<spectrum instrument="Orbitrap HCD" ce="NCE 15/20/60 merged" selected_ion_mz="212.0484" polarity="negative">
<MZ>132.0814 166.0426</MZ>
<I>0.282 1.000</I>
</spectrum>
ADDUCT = [M-H]-
NEUTRAL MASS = 213.0557
CANDIDATE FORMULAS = C10H12ClNO2 (+0.1 ppm), C9H12NO3P (+0.9 ppm), C5H13Cl2N5 (+4.1 ppm), C6H10F3N3S (+4.3 ppm), C6H13FNO4P (-4.4 ppm); 7 CHNOPSFCl formulas within 5 ppm
FORMULA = C10H12ClNO2
FRAGMENTS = 166.0426 C9H9ClN-, 132.0814 C9H10N-
RDBE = 5
CLASS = Organic acids and derivatives > Carboxylic acids and derivatives
SMILES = c1(Cl)cccc(C(N)(CC)C(=O)O)c1
NAME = 2-amino-2-(3-chlorophenyl)butanoic acid
